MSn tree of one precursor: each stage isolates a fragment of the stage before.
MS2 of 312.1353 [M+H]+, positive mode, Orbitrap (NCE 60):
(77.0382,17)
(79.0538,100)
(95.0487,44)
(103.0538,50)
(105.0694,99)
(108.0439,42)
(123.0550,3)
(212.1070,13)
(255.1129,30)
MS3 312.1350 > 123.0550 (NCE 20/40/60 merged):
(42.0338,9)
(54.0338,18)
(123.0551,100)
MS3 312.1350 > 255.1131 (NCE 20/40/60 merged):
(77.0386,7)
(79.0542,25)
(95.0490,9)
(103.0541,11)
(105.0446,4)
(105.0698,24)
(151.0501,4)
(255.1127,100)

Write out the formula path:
C17H18N3O3+ -(C11H11NO2)-> C6H7N2O+
C17H18N3O3+ -(C2H3NO)-> C15H15N2O2+
Q: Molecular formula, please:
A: C17H17N3O3
Q: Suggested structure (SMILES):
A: c1c(C)ccc(C)c1Oc1ccc(CN2C(=O)CNC2=O)cn1
